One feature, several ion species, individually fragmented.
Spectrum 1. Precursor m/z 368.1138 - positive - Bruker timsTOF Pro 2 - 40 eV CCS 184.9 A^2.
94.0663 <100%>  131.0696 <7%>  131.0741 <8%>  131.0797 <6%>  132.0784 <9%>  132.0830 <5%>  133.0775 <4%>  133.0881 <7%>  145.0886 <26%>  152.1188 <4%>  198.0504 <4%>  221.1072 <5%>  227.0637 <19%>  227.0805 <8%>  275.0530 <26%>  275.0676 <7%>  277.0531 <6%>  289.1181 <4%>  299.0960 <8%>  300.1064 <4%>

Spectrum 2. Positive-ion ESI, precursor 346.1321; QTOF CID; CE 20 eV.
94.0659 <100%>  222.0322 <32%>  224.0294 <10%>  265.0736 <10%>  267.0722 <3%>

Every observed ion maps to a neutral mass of 345.1246 from 368.1138 as [M+Na]+; 345.1248 from 346.1321 as [M+H]+.
Composition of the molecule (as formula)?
C18H20ClN3O2
Fragment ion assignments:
from the [M+Na]+ precursor, 132.0830 C9H10N+; 131.0741 C9H9N+; 94.0663 C6H8N+
Inferred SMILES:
CN(Cc1cccn1C)C(=O)c1cc(N2CCCC2=O)ccc1Cl
What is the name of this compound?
2-chloro-N-methyl-N-[(1-methyl-1H-pyrrol-2-yl)methyl]-5-(2-oxopyrrolidin-1-yl)benzamide
